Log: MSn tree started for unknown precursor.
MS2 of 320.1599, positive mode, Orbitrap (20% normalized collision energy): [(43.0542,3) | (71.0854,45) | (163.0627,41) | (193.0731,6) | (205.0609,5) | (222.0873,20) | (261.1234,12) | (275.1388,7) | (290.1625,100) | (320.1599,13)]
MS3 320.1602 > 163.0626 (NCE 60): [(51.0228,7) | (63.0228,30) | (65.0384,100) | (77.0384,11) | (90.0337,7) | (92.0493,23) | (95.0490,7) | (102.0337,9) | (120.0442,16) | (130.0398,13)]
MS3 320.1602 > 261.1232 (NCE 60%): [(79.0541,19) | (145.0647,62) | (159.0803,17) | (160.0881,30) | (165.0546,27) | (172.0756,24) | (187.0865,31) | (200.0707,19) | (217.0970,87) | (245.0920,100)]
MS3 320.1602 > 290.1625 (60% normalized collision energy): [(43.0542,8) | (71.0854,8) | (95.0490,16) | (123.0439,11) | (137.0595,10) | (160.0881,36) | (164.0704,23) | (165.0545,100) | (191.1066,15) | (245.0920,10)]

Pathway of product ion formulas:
C16H22N3O4+ -(C2H5NO)-> C14H17N2O3+
C16H22N3O4+ -(NO)-> C16H22N2O3+
Precursor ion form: [M+H]+. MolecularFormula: C16H21N3O4. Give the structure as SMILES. CCC(CC)C(=O)Nc1nonc1-c1ccc(OC)c(OC)c1. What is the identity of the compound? N-[4-(3,4-dimethoxyphenyl)-1,2,5-oxadiazol-3-yl]-2-ethylbutanamide.
